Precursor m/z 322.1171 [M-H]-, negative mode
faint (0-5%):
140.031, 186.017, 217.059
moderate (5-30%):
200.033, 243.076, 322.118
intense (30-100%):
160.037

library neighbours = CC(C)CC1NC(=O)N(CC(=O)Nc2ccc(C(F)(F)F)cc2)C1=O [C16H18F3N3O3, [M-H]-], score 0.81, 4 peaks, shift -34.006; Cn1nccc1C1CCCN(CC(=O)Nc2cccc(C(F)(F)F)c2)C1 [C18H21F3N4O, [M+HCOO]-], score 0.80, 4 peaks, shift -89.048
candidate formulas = C16H16F3N3O (-0.5 ppm), C19H15F2N3 (+3.0 ppm), C11H19F2N5O2S (+5.0 ppm); 42 CHNOPSFCl formulas within 10 ppm
formula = C16H16F3N3O
fragments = 243.076 C11H10F3N2O-; 200.033 C9H5F3NO-; 160.037 C7H5F3N-
rdbe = 9
smiles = O=C(CN1CCn2cccc2C1)Nc1ccc(C(F)(F)F)cc1
instrument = Bruker timsTOF Pro 2
collision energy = 40 eV
ccs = 175.7
